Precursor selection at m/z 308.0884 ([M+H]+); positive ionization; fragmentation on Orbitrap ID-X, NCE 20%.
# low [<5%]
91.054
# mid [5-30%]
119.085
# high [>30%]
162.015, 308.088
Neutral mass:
307.0813
Formulas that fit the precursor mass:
C14H17N3OS2 (-0.6 ppm), C10H14FN3O7 (-1.5 ppm), C11H18NO7P (-3.1 ppm), C10H17ClF3NO4 (+4.2 ppm); 27 CHNOPSFCl formulas within 5 ppm
Molecular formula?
C14H17N3OS2
Annotated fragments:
162.015 C4H8N3S2+, 119.085 C9H11+, 91.054 C7H7+
functional_groups:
amide; thioether; benzene ring
2D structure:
CCSc1nnc(NC(=O)C(CC)c2ccccc2)s1
